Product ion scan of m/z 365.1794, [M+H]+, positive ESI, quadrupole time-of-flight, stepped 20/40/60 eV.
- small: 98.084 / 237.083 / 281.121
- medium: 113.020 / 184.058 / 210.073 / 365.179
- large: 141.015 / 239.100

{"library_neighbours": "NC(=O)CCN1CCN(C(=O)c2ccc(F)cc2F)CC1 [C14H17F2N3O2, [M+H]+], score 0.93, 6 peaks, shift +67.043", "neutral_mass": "364.1711", "candidate_formulas": "C17H27ClF2N2O2 (-2.2 ppm), C18H22F2N4O2 (+2.9 ppm), C23H25ClN2 (+4.1 ppm), C14H29N4O3PS (+6.4 ppm), C23H22F2N2 (-8.2 ppm); 62 CHNOPSFCl formulas within 10 ppm", "formula": "C18H22F2N4O2", "smiles": "C1CN(C(=O)c2cc(F)ccc2F)CCN1Cc1noc(CC(C)C)n1", "name": "1-(2,5-difluorobenzoyl)-4-{[5-(2-methylpropyl)-1,2,4-oxadiazol-3-yl]methyl}piperazine"}
